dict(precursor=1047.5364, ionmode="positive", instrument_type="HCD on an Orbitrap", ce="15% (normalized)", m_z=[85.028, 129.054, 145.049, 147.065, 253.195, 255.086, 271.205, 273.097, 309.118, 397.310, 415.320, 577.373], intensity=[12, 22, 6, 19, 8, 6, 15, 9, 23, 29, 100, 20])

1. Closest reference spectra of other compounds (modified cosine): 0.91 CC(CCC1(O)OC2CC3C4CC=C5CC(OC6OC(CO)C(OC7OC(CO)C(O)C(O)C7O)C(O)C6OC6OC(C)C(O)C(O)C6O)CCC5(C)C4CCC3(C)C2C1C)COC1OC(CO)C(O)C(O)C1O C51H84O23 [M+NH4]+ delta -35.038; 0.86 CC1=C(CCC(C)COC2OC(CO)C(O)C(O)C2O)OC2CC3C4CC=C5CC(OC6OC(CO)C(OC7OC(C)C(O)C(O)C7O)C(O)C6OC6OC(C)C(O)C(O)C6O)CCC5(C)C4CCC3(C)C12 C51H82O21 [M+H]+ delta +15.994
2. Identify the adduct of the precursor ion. [M+H]+
3. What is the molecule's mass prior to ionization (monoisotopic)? 1046.5298
4. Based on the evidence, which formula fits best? C51H82O22
5. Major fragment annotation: 577.373 C33H53O8+; 147.065 C6H11O4+; 145.049 C6H9O4+; 129.054 C6H9O3+; 85.028 C4H5O2+
6. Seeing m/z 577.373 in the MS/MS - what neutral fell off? C18H30O14
7. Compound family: Lipids and lipid-like molecules > Steroids and steroid derivatives
8. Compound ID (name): Pseudoprotogracillin
9. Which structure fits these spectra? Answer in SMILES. CC1=C(CCC(C)COC2OC(CO)C(O)C(O)C2O)OC2CC3C4CC=C5CC(OC6OC(CO)C(O)C(OC7OC(CO)C(O)C(O)C7O)C6OC6OC(C)C(O)C(O)C6O)CCC5(C)C4CCC3(C)C12
10. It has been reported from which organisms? Dioscorea futschauensis
